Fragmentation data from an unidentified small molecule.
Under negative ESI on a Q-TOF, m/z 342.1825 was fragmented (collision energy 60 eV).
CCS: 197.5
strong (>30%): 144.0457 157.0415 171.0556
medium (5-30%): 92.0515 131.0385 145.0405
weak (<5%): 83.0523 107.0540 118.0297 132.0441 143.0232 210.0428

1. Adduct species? [M-H]-
2. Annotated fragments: 171.0556 C10H7N2O-; 157.0415 C9H5N2O-; 145.0405 C8H5N2O-; 144.0457 C9H6NO-; 131.0385 C8H5NO-
3. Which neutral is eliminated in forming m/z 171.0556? C9H17NO2
4. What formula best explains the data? C19H25N3O3
5. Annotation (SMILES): C1CN(Cc2ccc(OC)c(C#N)c2)CCC1C(O)C(=O)NC1CC1
